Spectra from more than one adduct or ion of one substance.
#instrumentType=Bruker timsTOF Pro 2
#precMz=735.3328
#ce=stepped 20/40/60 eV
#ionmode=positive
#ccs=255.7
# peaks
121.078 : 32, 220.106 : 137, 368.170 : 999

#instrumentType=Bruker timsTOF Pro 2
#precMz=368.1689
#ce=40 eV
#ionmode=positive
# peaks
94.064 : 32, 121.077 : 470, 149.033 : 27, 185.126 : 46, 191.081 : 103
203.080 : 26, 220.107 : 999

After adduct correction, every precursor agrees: 367.1628 from 735.3328 as [2M+H]+, 367.1616 from 368.1689 as [M+H]+.
formula: C17H20F3N5O
fragments: from the [2M+H]+ precursor, 368.170 C17H21F3N5O+; 220.106 C9H13F3N3+
smiles: O=C(C1CCc2[nH]ncc2C1)N1CCCC(c2cc(C(F)(F)F)[nH]n2)C1
name: 5-{3-[5-(trifluoromethyl)-1H-pyrazol-3-yl]piperidine-1-carbonyl}-4,5,6,7-tetrahydro-1H-indazole
